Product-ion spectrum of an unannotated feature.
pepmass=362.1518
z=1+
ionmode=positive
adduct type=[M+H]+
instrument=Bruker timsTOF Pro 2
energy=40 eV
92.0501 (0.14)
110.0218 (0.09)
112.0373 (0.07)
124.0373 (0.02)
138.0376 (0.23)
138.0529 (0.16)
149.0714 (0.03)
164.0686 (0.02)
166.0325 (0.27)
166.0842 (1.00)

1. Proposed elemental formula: C16H22F3N3OS
2. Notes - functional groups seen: amide, tertiary amine, thioether, pyridine, piperidine, trifluoromethyl
3. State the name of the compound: N-methyl-3-[(methylsulfanyl)methyl]-N-[1-(2,2,2-trifluoroethyl)piperidin-4-yl]pyridine-2-carboxamide
4. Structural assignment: CSCc1cccnc1C(=O)N(C)C1CCN(CC(F)(F)F)CC1
